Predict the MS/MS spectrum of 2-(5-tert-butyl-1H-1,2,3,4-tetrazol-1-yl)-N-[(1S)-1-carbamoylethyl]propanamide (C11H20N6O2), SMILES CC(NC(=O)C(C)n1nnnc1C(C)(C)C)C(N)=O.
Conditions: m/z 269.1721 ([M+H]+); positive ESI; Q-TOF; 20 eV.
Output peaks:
       mz       int
   98.060      0.28
   99.057      0.06
  112.087      0.19
  115.087      0.07
  125.108      0.20
  126.055      0.05
  140.082      0.50
  143.082      0.59
  168.077      0.13
  168.150      0.62
  196.145      0.14
  224.150      1.00
  252.146      0.21
  269.173      0.12
